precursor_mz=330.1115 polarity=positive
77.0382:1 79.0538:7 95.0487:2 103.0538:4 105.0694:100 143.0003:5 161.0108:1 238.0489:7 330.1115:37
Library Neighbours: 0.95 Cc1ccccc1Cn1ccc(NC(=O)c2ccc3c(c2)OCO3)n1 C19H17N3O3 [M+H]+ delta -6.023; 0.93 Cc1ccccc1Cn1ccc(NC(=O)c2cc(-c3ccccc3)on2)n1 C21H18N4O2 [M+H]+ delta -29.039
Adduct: [M+H]+
Formula: C16H16ClN5O
Smiles: c1ccc(Cn2cc(NC(=O)c3nn(C)cc3Cl)cn2)c(C)c1
Instrument: Orbitrap ID-X
Collision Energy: merged NCE 15/20/60
